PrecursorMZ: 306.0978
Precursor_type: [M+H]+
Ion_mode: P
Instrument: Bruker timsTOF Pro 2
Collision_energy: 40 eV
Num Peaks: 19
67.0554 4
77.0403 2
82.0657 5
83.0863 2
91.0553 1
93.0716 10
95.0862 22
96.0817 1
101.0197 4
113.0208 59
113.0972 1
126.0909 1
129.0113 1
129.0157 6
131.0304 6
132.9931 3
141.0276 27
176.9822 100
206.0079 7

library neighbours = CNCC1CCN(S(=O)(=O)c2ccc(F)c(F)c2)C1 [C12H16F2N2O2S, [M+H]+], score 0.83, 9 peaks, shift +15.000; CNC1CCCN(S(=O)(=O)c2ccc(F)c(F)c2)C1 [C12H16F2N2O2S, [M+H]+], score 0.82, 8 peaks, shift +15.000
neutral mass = 305.0897
formula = C13H17F2NO3S
fragments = 206.0079 C7H6F2NO2S+, 176.9822 C6H3F2O2S+, 113.0208 C6H3F2+, 95.0862 C7H11+, 82.0657 C5H8N+, 67.0554 C5H7+
groups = sulfonamide; benzene ring; aryl fluoride
smiles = CC1CC(CNS(=O)(=O)c2cc(F)ccc2F)CCO1
